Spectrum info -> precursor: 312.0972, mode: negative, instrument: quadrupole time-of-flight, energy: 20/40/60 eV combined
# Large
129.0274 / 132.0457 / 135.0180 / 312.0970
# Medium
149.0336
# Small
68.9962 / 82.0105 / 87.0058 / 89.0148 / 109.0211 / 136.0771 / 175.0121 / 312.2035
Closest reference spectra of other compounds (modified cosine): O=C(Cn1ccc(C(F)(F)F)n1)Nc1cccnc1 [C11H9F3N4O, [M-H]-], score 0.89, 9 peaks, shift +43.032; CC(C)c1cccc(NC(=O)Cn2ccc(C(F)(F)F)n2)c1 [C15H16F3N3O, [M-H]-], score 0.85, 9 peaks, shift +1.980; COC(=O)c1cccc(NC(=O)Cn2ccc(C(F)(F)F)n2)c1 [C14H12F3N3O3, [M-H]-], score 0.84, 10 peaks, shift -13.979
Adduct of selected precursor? [M-H]-
Formulas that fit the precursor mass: C9H12FN9O3 (-0.8 ppm), C14H14F3N3O2 (+2.1 ppm), C13H19ClF3NO2 (-3.7 ppm); 47 CHNOPSFCl formulas within 10 ppm
Identify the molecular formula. C14H14F3N3O2
If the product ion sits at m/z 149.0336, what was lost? C9H9NO2
Common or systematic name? N-[4-(2-hydroxyethyl)phenyl]-2-[3-(trifluoromethyl)-1H-pyrazol-1-yl]acetamide
Structure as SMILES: O=C(Cn1ccc(C(F)(F)F)n1)Nc1ccc(CCO)cc1
